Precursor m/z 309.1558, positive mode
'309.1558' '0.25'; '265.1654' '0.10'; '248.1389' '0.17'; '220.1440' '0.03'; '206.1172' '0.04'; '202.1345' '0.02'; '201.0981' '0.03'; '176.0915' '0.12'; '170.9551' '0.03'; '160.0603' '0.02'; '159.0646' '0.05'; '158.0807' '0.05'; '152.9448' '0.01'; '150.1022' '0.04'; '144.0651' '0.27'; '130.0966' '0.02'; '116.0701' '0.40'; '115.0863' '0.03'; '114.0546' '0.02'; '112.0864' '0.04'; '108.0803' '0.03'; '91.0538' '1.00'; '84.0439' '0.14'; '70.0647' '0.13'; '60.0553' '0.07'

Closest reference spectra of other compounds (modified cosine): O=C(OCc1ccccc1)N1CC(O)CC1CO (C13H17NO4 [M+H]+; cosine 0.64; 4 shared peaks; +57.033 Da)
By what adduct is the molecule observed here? [M+H]+
Exact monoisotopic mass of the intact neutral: 308.1485
Formula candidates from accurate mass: C14H20N4O4 (+0.2 ppm), C16H27Cl2F (+3.7 ppm), C13H24O8 (+4.6 ppm); 13 CHNOPSFCl formulas within 5 ppm
Anyone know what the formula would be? C14H20N4O4
Annotate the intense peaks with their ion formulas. 144.0651 C6H10NO3+, 116.0701 C5H10NO2+, 91.0538 C7H7+
Fingerprint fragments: 91.0538 = benzyl/tropylium
Structure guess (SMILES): NC(N)=NCCCC(NC(=O)OCc1ccccc1)C(=O)O
Instrument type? Orbitrap ID-X
Collision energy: NCE 30%
